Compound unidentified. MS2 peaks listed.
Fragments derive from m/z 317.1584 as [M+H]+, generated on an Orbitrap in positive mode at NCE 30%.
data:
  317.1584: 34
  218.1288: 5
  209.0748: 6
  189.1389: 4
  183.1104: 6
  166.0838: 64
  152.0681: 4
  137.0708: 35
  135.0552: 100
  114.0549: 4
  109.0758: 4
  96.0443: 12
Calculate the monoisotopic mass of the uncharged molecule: 316.1511
What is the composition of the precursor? C14H20F3N4O+
Major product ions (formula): 218.1288 C12H16N3O+, 183.1104 C7H14F3N2+, 166.0838 C7H11F3N+, 152.0681 C6H9F3N+, 137.0708 C7H9N2O+, 135.0552 C7H7N2O+, 109.0758 C6H9N2+, 96.0443 C5H6NO+
Composition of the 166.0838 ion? C7H11F3N+
The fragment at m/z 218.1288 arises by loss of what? C2H4F3N
Formula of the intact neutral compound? C14H19F3N4O
Determine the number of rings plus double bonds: 6
Present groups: amide; tertiary amine; piperidine; pyrimidine; trifluoromethyl
Annotation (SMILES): Cc1ncc(C(=O)NC2CCCN(CC(F)(F)F)C2)c(C)n1
